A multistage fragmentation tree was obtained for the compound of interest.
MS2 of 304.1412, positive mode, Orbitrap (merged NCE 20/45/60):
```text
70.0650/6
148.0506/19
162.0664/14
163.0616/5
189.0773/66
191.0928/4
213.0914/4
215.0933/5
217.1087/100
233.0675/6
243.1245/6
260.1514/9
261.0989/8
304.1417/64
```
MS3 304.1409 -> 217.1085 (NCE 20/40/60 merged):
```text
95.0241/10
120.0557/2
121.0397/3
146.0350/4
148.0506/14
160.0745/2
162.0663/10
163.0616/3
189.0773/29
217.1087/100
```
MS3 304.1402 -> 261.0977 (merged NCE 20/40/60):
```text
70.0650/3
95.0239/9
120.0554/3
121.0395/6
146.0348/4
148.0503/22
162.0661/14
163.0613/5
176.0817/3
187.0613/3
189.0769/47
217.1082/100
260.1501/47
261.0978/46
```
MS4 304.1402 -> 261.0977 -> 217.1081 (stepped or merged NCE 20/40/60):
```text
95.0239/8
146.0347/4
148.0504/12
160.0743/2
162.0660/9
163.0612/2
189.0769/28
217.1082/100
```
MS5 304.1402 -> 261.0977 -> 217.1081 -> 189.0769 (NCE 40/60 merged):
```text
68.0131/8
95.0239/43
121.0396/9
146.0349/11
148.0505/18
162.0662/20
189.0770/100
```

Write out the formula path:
C14H18N5O3+ -(C3H5NO2)-> C11H13N4O+
C14H18N5O3+ -(C2H5N)-> C12H13N4O3+ -(CO2)-> C11H13N4O+ -(C2H4)-> C9H9N4O+
Determine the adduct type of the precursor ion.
[M+H]+
What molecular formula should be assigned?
C14H17N5O3
To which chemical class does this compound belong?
Organoheterocyclic compounds > Diazinanes > Piperazines
Give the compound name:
pipemidic acid
Structural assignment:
N1CCN(c2ncc3c(=O)c(C(=O)O)cn(CC)c3n2)CC1
